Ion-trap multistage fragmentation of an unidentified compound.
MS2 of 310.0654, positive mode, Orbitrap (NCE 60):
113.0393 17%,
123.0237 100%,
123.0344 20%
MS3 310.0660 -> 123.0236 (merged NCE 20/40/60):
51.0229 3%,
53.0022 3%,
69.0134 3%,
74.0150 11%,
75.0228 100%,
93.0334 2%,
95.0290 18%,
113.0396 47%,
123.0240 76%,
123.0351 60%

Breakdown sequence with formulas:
C13H13FN3O3S+ -(C6H9N3O2S)-> C7H4FO+
Adduct: [M+H]+
Formula: C13H12FN3O3S
Smiles: CSc1nnc(C)c(=O)n1COC(=O)c1cccc(F)c1
